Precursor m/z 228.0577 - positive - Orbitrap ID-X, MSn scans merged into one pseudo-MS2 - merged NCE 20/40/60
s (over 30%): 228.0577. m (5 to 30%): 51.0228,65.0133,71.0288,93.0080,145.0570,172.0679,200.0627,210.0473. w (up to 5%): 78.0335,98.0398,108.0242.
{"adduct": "[M+H]+", "candidate_formulas": "C9H7F2N3O2 (-0.9 ppm), C11H11ClFNO (-3.9 ppm), C6H14ClN3O2S (+4.0 ppm), C12H6FN3O (+4.1 ppm), C5H14N3O3PS (+4.7 ppm); 7 CHNOPSFCl formulas within 5 ppm", "formula": "C9H7F2N3O2", "fragments": "210.0473 C9H6F2N3O+, 200.0627 C8H8F2N3O+", "neutral_losses": "H2O (water) to 210.0473, CO (carbon monoxide) to 200.0627", "smiles": "Cc1cc(C(F)F)n2ncc(C(=O)O)c2n1"}
